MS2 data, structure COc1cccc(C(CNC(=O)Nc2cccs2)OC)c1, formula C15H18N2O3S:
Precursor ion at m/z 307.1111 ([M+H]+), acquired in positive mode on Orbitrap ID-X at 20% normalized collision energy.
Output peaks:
# DOMINANT (>30%)
150.0910
# INTERMEDIATE (5-30%)
100.0213, 153.0114, 275.0845
# MINOR (<5%)
176.0704, 232.0788
